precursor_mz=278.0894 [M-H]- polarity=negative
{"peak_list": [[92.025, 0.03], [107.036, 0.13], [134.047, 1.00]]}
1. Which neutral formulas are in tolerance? C11H13N5O4 (-0.3 ppm), C11H21NO3S2 (+1.4 ppm), C11H19ClFN3S (-2.0 ppm), C8H14FN5O5 (-4.4 ppm); 12 CHNOPSFCl formulas within 5 ppm
2. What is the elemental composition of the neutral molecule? C11H13N5O4
3. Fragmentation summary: 134.047 C5H4N5-
4. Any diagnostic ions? 134.047 = deprotonated adenine
5. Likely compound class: Organoheterocyclic compounds / Imidazopyrimidines
6. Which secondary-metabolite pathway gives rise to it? Carbohydrates > Nucleosides
7. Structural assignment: C=C1OC(CO)(n2cnc3c(N)ncnc32)C(O)C1O
8. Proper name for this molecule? decoyinine
9. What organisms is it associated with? Streptomyces angustmyceticus
10. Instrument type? Orbitrap ID-X
11. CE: NCE 60%
